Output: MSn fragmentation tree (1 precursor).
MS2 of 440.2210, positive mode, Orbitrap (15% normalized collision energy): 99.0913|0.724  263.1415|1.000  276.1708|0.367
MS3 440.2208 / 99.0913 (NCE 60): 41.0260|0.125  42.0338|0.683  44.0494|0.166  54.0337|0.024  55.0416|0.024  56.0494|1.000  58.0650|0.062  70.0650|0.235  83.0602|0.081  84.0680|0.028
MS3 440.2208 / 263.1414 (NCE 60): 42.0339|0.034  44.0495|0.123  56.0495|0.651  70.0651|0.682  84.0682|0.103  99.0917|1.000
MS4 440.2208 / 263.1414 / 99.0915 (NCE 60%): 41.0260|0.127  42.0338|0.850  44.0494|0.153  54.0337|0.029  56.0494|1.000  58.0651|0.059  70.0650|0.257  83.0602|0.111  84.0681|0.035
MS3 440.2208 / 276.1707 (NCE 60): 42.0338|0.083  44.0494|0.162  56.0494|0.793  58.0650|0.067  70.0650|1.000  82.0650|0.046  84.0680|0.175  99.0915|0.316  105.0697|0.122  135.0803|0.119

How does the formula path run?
C22H27FN7O2+, minus C17H16FN5O2 gives C5H11N2+
C22H27FN7O2+, minus C10H11NO2 gives C12H16FN6+, minus C7H5FN4 gives C5H11N2+
C22H27FN7O2+, minus C7H5FN4 gives C15H22N3O2+
Adduct: [M+H]+
Which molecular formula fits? C22H26FN7O2
Annotation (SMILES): COc1ccc(CCNC(=O)N2CCN(Cc3nnnn3-c3cccc(F)c3)CC2)cc1
